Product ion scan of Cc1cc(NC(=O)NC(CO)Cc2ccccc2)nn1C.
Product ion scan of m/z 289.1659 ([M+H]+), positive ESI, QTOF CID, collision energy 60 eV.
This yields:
Ion m/z | Abund | assignment
:-: | :-: | :-:
65.0388 | 4 | 
69.0447 | 3 | C3H5N2+
77.0386 | 2 | C6H5+
83.0610 | 2 | C4H7N2+
91.0545 | 100 | C7H7+
95.0609 | 3 | C5H7N2+
96.0557 | 3 | C4H6N3+
97.0635 | 8 | 
105.0705 | 6 | C8H9+
110.0716 | 12 | C5H8N3+
112.0874 | 9 | C5H10N3+
115.0547 | 9 | C9H7+
117.0700 | 11 | C9H9+
123.0433 | 3 | 
138.0667 | 18 | C6H8N3O+
